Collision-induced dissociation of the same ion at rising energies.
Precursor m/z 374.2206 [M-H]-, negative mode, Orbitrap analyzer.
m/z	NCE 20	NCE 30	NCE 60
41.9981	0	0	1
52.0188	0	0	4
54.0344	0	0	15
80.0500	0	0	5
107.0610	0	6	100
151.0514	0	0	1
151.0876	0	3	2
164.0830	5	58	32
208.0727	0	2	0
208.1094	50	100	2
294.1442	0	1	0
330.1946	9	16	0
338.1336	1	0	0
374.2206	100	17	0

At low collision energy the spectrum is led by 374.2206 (C19H28N5O3-); at high energy, 107.0610 (C6H7N2-) takes over.
Formula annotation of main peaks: 330.1946 C17H24N5O2-; 208.1094 C10H14N3O2-; 164.0830 C8H10N3O-; 107.0610 C6H7N2-; 54.0344 C3H4N-. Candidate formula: C19H29N5O3. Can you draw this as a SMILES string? COCCn1nc(C)c(CN(C)C(=O)c2n[nH]c3c2CC(C)OC3C)c1C.
